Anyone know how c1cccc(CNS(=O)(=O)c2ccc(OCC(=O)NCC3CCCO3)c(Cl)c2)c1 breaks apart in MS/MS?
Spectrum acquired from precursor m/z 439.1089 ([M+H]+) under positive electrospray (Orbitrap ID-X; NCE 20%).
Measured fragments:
[
85.0641 0.08
91.0535 1.00
347.0462 0.09
360.1357 0.05
439.1091 0.16
]
